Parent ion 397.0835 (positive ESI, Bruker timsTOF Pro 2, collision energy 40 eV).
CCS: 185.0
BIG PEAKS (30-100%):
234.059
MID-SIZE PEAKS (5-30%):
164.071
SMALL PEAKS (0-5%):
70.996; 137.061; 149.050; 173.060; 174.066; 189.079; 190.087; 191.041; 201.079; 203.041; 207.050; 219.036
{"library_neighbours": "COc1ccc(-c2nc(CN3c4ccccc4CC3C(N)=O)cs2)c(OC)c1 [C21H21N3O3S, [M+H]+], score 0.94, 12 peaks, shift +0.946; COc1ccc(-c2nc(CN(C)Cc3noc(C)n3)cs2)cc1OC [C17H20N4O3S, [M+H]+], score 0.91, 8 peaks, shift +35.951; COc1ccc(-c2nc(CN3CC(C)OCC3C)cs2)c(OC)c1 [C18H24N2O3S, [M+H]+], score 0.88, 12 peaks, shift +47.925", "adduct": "[M+H]+", "formula": "C18H15F3N2O3S", "smiles": "COc1ccc(-c2nc(Cn3cc(C(F)(F)F)ccc3=O)cs2)c(OC)c1"}
